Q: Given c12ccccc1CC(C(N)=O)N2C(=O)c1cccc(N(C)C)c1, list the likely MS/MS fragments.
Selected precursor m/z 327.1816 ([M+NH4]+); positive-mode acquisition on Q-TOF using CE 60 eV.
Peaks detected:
77.0381 / 2 C6H5+
95.0605 / 13
105.0700 / 10 C8H9+
109.0760 / 7
115.0544 / 28 C9H7+
117.0576 / 43 C8H7N+
130.0654 / 22 C9H8N+
132.0811 / 100 C9H10N+
156.0812 / 4
